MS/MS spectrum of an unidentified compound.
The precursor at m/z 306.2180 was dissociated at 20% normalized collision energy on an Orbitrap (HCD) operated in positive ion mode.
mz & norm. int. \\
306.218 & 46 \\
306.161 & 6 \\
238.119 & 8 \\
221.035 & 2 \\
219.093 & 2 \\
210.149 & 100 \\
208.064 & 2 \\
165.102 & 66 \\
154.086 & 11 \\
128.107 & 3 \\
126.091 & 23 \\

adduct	[M+H]+
formula	C17H27N3O2
smiles	Cc1cc(C)n(CCCC(=O)N2CCC3(CCCO3)CC2)n1
